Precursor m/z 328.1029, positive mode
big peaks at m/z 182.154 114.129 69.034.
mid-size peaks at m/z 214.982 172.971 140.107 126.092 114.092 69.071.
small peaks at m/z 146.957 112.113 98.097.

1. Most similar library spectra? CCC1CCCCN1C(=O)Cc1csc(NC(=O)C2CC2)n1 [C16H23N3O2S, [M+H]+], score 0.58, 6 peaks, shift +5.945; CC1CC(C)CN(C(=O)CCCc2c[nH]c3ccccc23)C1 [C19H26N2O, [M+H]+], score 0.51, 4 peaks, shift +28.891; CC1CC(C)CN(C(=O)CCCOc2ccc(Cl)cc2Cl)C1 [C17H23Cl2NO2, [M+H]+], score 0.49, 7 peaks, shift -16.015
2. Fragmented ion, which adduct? [M+H]+
3. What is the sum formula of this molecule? C14H22BrN3O
4. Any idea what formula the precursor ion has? C14H23BrN3O+
5. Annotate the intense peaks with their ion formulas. 214.982 C7H8BrN2O+; 182.154 C11H20NO+; 126.092 C7H12NO+; 114.129 C7H16N+; 69.034 C4H5O+
6. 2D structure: C(C)N(CCC1CC1)C(=O)CC(C)n1cc(Br)cn1
7. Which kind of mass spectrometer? Bruker timsTOF Pro 2
8. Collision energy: 40 eV
9. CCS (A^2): 171.1
